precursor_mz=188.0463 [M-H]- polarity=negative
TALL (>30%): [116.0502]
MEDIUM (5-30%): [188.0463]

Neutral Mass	189.0538
Formula	C9H7N3O2
Smiles	O=C(O)c1ccc(-n2ccnn2)cc1
Instrument	Orbitrap ID-X
Collision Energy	NCE 20%
